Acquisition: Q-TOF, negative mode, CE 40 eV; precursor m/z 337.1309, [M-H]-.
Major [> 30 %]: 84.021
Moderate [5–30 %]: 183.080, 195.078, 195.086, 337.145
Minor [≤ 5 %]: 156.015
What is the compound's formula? C18H18N4O3
Tentative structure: COc1ccccc1-c1ccc(C(C)NC(=O)c2nc(=O)[nH][nH]2)cc1
